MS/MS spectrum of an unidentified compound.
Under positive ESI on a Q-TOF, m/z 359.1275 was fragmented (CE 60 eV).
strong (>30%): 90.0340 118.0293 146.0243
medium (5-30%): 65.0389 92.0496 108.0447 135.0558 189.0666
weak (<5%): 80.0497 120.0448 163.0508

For [M+H]+ the neutral molecule weighs 359.1275 - 1.0073 = 358.1202.
Accurate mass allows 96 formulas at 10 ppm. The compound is C18H19ClN4O2 (+1.6 ppm, 11 rings plus double bonds).
Identify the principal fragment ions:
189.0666 C10H9N2O2+, loss of C8H11ClN2
163.0508 C8H7N2O2+, loss of C10H13ClN2
146.0243 C8H4NO2+, loss of C10H16ClN3
135.0558 C7H7N2O+, loss of C11H13ClN2O
118.0293 C7H4NO+, loss of C11H16ClN3O
92.0496 C6H6N+, loss of C12H14ClN3O2
90.0340 C6H4N+, loss of C12H16ClN3O2
Structure: NC(=O)Nc1cccc(C(=O)N2CCNCC2c2cccc(Cl)c2)c1 (C18H19ClN4O2).
